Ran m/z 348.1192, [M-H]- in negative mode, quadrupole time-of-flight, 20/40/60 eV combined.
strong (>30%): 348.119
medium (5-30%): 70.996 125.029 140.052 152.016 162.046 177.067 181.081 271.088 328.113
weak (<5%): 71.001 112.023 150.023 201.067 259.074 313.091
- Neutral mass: 349.1260
- Ion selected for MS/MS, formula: C17H19FN3O2S-
- Major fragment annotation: 328.113 C17H18N3O2S-, 181.081 C9H13N2S-, 177.067 C9H9N2O2-, 152.016 C7H3FNO2-, 140.052 C7H7FNO-, 125.029 C6H4FNO-
- Fragment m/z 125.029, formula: C6H4FNO-
- Which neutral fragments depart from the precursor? FH (hydrogen fluoride) to 328.113
- Chemical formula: C17H20FN3O2S
- how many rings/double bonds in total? 9
- Functional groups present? methoxy, urea, benzene ring, thiazole, aryl fluoride
- Assigned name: 1-(2-fluoro-6-methoxyphenyl)-3-methyl-3-(2-methyl-4,5,6,7-tetrahydro-1,3-benzothiazol-7-yl)urea
- Candidate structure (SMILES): COc1cccc(F)c1NC(=O)N(C)C1CCCc2nc(C)sc21
